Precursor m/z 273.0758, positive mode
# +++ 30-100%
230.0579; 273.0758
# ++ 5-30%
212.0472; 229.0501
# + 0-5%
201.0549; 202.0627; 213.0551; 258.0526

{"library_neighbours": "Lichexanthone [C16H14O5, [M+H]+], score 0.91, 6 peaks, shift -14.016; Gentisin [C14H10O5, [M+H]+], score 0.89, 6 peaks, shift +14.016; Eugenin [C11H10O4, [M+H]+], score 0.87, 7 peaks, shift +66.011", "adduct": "[M+H]+", "candidate_formulas": "C15H12O5 (+0.2 ppm), C10H15F3O3S (-3.2 ppm), C10H13ClN4O3 (+3.3 ppm), C8H9F5N4O (-4.1 ppm), C16H8N4O (-4.7 ppm); 19 CHNOPSFCl formulas within 5 ppm", "formula": "C15H12O5", "class": "Organoheterocyclic compounds > Benzopyrans > 1-benzopyrans", "np_class": "Polyketides > Xanthones", "name": "Griseoxanthone C", "smiles": "COc1cc(O)c2c(=O)c3c(C)cc(O)cc3oc2c1", "main_genus": "Penicillium", "instrument": "Orbitrap ID-X", "collision_energy": "stepped or merged NCE 20/60"}
